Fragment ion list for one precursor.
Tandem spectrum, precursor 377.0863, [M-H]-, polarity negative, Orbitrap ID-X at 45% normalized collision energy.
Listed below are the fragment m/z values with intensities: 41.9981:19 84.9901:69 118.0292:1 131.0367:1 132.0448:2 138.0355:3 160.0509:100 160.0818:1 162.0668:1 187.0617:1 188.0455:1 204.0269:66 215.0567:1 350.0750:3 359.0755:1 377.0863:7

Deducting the [M-H]- adduct from the precursor gives 377.0863 + 1.0073 = 378.0936 Da.
Searched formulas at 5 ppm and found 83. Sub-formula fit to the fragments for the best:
C17H13F3N4O3 -1.1 ppm, 100%
C12H14ClF3N8O +1.2 ppm, 100%
C11H14F3N8O2P +1.7 ppm, 100%
Tie-break: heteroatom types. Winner C17H13F3N4O3 (-1.1 ppm, RDBE 12); runner-up C12H14ClF3N8O needs more element kinds.
Assigned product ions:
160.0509 C8H6N3O-, loss of C9H6F3NO2
84.9901 CF3O-, loss of C16H12N4O2
41.9981 CNO-, loss of C16H12F3N3O2; cyanate
Cleavage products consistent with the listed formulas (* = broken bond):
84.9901 *OC(F)(F)F
The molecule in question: 7-[3-(trifluoromethoxy)benzoyl]-5,6,7,8-tetrahydropyrazolo[1,5-a]pyrido[4,3-d]pyrimidin-9(1H)-one (C17H13F3N4O3), SMILES O=C(c1cccc(OC(F)(F)F)c1)N1CCc2nc3cc[nH]n3c(=O)c2C1.
